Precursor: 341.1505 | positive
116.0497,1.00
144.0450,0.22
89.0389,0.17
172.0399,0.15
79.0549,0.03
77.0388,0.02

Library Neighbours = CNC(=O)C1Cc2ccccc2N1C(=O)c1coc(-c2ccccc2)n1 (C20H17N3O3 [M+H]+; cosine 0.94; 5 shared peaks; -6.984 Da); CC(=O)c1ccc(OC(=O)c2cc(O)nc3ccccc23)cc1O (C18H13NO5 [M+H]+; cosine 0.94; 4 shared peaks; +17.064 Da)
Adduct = [M+H]+
Formula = C19H20N2O4
Diagnostic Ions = 77.0388 = phenyl
Smiles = O=C(O)C1CC2CCCCC2N1C(=O)c1coc(-c2ccccc2)n1
Instrument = Bruker timsTOF Pro 2
Collision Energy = 60 eV
Ccs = 179.5
